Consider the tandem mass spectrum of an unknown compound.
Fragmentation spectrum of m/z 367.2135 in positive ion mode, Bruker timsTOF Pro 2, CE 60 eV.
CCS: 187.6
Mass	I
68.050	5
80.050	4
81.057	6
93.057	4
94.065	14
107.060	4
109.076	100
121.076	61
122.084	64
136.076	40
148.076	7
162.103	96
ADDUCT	[M+H]+
FORMULA	C21H26N4O2
SMILES	N#CCCn1nc(C)c(CCC(=O)N2CCCc3cc(OC)ccc32)c1C
